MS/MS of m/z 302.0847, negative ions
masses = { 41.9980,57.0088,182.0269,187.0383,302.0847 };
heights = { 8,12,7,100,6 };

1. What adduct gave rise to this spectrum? [M-H]-
2. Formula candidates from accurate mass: C9H11F6N5 (+0.4 ppm), C16H17NO3S (-3.1 ppm), C6H13ClF3N9 (-4.9 ppm); 25 CHNOPSFCl formulas within 5 ppm
3. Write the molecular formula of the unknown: C16H17NO3S
4. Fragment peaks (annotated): 187.0383 C11H7O3-; 182.0269 C8H8NO2S-; 41.9980 CNO-
5. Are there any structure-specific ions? 41.9980 = cyanate
6. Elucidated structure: O=C(Cc1ccsc1)NCC(O)c1ccc2c(c1)CCO2
7. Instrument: Orbitrap ID-X
8. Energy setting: NCE 30%
